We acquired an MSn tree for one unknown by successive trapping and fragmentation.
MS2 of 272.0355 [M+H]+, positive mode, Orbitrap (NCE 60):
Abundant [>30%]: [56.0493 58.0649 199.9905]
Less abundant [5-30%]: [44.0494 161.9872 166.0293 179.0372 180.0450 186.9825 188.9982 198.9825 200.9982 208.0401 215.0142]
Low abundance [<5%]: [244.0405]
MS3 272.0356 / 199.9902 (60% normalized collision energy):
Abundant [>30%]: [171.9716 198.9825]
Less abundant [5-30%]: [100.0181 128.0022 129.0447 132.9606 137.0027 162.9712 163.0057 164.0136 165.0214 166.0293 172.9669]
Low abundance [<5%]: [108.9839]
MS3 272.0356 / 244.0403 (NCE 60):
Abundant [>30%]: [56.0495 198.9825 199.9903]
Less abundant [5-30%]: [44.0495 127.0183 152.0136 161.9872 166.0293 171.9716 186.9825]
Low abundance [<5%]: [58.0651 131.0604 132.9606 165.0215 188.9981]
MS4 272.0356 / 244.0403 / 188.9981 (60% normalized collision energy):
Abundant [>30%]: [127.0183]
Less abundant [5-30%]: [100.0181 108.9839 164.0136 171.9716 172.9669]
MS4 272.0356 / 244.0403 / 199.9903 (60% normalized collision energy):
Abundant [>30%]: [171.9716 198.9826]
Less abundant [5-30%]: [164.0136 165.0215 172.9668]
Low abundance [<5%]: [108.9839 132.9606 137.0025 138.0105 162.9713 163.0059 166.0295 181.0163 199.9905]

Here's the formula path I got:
C11H12Cl2N3O+, minus CO gives C10H12Cl2N3+, minus C3H5N gives C7H7Cl2N2+
C11H12Cl2N3O+, minus CO gives C10H12Cl2N3+, minus C2H6N gives C8H6Cl2N2+
Q: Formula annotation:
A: C11H11Cl2N3O
Q: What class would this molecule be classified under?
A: Organic acids and derivatives > Carboxylic acids and derivatives > Amino acids, peptides, and analogues
Q: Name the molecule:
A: (Rac)-WAY-161503
Q: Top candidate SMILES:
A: O=C1Nc2cc(Cl)c(Cl)cc2N2CCNCC12
